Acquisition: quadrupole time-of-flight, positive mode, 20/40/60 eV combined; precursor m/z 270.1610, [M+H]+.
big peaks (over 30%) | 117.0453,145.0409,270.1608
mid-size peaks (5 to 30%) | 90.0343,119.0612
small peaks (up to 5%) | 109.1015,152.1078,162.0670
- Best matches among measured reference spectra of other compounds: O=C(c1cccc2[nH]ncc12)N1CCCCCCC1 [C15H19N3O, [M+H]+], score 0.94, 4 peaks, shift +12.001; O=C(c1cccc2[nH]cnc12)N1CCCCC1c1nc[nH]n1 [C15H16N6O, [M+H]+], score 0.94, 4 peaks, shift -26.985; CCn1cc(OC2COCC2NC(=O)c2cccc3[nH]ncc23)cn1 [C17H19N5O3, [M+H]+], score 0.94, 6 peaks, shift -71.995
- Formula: C16H19N3O
- For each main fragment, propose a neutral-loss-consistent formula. 145.0409 C8H5N2O+, 117.0453 C7H5N2+, 90.0343 C6H4N+
- Candidate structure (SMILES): O=C(c1ccc2[nH]cnc2c1)N1CCCC1C1CCC1
- Putative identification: 5-(2-cyclobutylpyrrolidine-1-carbonyl)-1H-1,3-benzodiazole
